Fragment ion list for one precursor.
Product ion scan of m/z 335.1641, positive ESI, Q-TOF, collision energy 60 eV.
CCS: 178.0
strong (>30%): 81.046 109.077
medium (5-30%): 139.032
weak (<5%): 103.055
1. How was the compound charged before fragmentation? [M+H]+
2. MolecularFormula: C17H23ClN4O
3. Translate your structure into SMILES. CCn1nccc1CN(C)CC(=O)NCCc1ccc(Cl)cc1
